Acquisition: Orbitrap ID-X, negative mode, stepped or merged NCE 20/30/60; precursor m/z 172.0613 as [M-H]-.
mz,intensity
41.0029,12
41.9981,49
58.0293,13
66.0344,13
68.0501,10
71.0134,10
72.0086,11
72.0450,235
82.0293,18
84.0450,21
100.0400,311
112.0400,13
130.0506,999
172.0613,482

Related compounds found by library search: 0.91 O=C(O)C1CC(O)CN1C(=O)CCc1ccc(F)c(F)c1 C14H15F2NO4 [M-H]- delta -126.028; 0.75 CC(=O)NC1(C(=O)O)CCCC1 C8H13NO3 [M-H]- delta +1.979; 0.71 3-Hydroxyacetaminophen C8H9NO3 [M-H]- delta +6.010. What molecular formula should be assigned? C7H11NO4. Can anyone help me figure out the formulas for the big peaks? 130.0506 C5H8NO3-; 100.0400 C4H6NO2-; 72.0450 C3H6NO-; 41.9981 CNO-. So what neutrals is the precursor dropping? C2H2O (ketene) to 130.0506. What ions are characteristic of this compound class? 41.9981 = cyanate. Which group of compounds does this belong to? Organic acids and derivatives > Carboxylic acids and derivatives > Amino acids, peptides, and analogues. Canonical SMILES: C1C(O)CN(C(C)=O)C1C(=O)O.
